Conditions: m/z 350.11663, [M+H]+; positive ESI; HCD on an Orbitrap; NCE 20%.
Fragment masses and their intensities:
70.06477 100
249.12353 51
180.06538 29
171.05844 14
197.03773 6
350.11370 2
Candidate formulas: C16H19N3O4S (-0.8 ppm), C14H13F2N7O2 (-1.5 ppm), C11H22F3N3O2S2 (-3.4 ppm); 44 CHNOPSFCl formulas within 5 ppm
Molecular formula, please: C16H19N3O4S
What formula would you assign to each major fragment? 249.12353 C13H17N2O3+; 197.03773 C8H9N2O2S+; 180.06538 C9H10NO3+; 171.05844 C7H11N2OS+; 70.06477 C4H8N+
Which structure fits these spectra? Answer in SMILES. COc1cc(NC(=O)N2CCC(Oc3nccs3)C2)cc(OC)c1
Putative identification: N-(3,5-dimethoxyphenyl)-3-(1,3-thiazol-2-yloxy)pyrrolidine-1-carboxamide
